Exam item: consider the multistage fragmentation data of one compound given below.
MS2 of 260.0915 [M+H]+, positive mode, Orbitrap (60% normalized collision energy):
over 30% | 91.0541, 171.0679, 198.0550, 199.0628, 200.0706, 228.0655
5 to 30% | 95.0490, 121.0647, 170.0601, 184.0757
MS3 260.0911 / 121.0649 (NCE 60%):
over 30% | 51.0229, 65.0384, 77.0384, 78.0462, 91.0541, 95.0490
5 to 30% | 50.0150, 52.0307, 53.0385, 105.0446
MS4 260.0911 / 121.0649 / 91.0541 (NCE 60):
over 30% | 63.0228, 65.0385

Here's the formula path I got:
C14H14NO4+, minus C6H5NO3 gives C8H9O+, minus CH2O gives C7H7+
FORMULA: C14H13NO4
SMILES: COc1ccc(C)cc1-n1cc(C(=O)O)ccc1=O
